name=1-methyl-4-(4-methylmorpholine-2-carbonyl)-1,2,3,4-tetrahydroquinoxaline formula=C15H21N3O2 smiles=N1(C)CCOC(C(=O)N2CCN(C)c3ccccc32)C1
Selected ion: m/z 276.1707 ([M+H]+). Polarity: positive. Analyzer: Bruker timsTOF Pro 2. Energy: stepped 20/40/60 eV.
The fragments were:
mzs = [276.171,248.176,173.108,149.107,148.100,147.092,134.084,133.076,100.076,72.081,70.065];
intensities = [0.92,0.06,0.03,0.19,0.13,0.09,0.06,0.08,1.00,0.10,0.17];
ann = ["C15H22N3O2+","C14H22N3O+","C11H13N2+","C9H13N2+","C9H12N2+","C9H11N2+","C8H10N2+","C8H9N2+","C5H10NO+","C4H10N+","C4H8N+"]
